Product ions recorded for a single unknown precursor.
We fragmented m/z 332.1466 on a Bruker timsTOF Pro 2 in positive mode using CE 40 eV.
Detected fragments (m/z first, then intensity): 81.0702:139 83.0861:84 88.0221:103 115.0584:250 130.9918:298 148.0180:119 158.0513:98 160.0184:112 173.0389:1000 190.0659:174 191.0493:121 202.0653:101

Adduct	[M+H]+
Formula	C14H25N3O2S2
Groups	sulfonamide; thioether; imidazole
Smiles	n1cn(C(C)C)cc1S(=O)(=O)N1CCSCC1C(C)(C)C
